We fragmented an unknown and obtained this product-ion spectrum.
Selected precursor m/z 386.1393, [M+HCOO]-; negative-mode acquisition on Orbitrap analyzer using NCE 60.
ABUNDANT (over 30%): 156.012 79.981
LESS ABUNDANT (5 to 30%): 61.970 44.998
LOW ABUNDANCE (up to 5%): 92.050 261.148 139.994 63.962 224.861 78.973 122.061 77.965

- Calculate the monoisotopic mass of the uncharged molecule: 341.1409
- Ion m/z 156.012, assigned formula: C6H6NO2S-
- Loss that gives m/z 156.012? C10H18N2O4
- Which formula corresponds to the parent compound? C15H23N3O4S
- What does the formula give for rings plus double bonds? 6
- SMILES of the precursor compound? CCN1CCCC1CNC(=O)c1cc(S(N)(=O)=O)ccc1OC
- Name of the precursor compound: Levosulpiride
